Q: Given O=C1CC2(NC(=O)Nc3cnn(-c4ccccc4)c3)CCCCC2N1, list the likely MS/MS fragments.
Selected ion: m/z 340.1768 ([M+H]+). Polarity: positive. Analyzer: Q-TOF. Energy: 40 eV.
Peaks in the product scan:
dominant, > 30 % | 138.0922 [C8H12NO+] 186.0671 [C10H8N3O+]
intermediate, 5–30 % | 160.0878 [C9H10N3+] 121.0655 [C8H9O+] 203.0938 [C10H11N4O+] 95.0860 [C7H11+] 143.0611 [C9H7N2+]
minor, ≤ 5 % | 133.0769 [C8H9N2+]
CCS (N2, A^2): 187.3
